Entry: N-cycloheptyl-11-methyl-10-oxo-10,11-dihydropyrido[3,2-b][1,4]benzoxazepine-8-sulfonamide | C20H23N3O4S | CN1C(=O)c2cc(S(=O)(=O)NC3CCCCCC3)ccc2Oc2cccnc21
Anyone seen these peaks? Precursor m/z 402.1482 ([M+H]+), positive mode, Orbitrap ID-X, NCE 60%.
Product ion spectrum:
55.054/23; 112.112/7; 197.071/33; 198.078/33; 211.050/20; 215.082/7; 225.066/70; 226.073/25; 243.076/9; 278.059/63; 291.031/100; 306.054/53
